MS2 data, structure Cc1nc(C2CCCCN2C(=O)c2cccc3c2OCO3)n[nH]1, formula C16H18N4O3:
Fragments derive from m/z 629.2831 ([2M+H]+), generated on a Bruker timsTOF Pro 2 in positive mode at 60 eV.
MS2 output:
  149.025	100
  150.102	24
  246.086	17
  315.144	72
